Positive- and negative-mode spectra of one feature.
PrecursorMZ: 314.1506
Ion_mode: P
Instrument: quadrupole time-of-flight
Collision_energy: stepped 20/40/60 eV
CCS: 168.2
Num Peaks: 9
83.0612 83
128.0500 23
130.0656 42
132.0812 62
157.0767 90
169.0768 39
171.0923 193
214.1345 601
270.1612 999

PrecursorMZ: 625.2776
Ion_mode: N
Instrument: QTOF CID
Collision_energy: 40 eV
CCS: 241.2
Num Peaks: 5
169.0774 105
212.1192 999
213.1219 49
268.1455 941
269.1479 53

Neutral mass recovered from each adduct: 313.1433 from 314.1506 as [M+H]+, 313.1424 from 625.2776 as [2M-H]-.
Question: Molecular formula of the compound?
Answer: C17H19N3O3
Question: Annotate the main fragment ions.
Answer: from the [M+H]+ precursor, 270.1612 C16H20N3O+, 214.1345 C13H16N3+, 171.0923 C11H11N2+, 157.0767 C10H9N2+, 83.0612 C4H7N2+
Question: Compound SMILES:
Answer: CC(C(=O)O)C(=O)N1CCN(c2cncc3ccccc23)CC1
